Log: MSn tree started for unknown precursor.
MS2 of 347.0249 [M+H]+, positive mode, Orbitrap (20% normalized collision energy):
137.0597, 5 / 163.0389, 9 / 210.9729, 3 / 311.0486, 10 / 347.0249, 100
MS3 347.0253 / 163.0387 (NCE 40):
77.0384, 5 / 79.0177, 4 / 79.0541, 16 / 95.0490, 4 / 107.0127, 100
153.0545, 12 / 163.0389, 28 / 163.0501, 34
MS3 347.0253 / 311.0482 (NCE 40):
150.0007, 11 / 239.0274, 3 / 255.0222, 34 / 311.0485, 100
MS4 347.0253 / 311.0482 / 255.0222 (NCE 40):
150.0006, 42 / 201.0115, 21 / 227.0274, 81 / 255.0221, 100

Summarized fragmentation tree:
C16H12ClN2O3S+, minus C7H5ClN2S gives C9H7O3+
C16H12ClN2O3S+, minus ClH gives C16H11N2O3S+, minus C3H4O gives C13H7N2O2S+
{"formula": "C16H11ClN2O3S", "smiles": "O=C(Nc1ccc(Cl)c2ncsc12)c1ccc2c(c1)OCCO2"}
